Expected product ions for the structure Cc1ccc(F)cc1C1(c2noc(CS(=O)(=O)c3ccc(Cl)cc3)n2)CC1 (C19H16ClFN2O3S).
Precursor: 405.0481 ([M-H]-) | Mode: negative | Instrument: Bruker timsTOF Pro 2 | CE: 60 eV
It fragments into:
111.001 100 C6H4Cl-
126.995 6
174.963 34 C6H4ClO2S-
214.957 6
CCS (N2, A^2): 191.0
